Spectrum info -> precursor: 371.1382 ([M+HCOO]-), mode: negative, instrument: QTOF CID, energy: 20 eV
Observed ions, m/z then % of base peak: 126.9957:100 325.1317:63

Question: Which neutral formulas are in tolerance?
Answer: C16H23ClN2O3 (+0.8 ppm), C14H28ClO4P (-4.2 ppm), C15H20F2N4S (+7.1 ppm), C11H20F6N2O2 (-8.9 ppm); 44 CHNOPSFCl formulas within 10 ppm
Question: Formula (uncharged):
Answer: C16H23ClN2O3
Question: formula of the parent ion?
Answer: C17H24ClN2O5-
Question: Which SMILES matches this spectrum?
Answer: CC(CNC(=O)N1CCCC(CO)C1)Oc1ccc(Cl)cc1
